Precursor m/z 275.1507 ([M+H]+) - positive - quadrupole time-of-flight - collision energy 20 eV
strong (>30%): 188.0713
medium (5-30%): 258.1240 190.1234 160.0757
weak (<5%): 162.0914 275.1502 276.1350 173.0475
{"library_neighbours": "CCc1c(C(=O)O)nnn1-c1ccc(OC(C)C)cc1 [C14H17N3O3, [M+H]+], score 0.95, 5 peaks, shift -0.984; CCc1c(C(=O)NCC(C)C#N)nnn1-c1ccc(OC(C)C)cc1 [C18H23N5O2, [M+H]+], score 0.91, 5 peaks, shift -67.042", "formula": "C14H18N4O2", "fragments": "258.1240 C14H16N3O2+", "smiles": "CCc1c(C(N)=O)nnn1-c1ccc(OC(C)C)cc1"}
